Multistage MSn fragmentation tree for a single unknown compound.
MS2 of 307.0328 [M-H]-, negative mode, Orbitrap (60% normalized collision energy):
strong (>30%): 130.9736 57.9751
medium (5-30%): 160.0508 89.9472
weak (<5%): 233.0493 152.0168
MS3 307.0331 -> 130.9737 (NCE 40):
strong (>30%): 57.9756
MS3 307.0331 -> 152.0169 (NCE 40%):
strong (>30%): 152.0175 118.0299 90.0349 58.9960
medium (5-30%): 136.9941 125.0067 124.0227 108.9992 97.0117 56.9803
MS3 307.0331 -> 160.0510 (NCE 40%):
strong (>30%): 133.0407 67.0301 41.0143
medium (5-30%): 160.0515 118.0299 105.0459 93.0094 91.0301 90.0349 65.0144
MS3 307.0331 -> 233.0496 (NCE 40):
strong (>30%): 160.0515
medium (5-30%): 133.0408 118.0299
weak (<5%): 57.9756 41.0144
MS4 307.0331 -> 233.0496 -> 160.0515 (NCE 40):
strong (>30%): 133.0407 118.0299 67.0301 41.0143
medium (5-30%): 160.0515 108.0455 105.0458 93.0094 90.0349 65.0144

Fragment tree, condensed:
C12H11N4O2S2- -(C9H8N2O2)-> C3H3N2S2-
C12H11N4O2S2- -(C5H5N3OS)-> C7H6NOS-
Formula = C12H12N4O2S2
Smiles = Cc1nnc(SCC(=O)Nc2oc(C)c(C)c2C#N)s1
